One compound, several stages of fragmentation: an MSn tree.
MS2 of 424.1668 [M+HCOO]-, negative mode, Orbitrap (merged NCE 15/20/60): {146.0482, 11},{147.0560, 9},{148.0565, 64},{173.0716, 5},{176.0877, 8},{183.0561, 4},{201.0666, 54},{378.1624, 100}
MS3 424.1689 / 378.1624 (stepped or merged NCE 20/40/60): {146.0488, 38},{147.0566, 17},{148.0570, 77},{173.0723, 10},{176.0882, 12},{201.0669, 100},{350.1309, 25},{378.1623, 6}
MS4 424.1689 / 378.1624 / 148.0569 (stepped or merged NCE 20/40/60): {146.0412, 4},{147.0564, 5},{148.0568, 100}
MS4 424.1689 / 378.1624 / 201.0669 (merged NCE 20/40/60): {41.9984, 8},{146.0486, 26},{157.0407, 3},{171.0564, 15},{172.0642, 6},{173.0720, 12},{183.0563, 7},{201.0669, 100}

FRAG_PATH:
C23H23FN3O4-, minus CH2O2 gives C22H21FN3O2-, minus C13H14N2O2 gives C9H7FN-
C23H23FN3O4-, minus CH2O2 gives C22H21FN3O2-, minus C11H12FN gives C11H9N2O2-
What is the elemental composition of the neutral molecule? C22H22FN3O2. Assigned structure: O=C(CCCc1ccc2[nH]c(=O)[nH]c2c1)N1CC2(CCC2)c2c(F)cccc21.
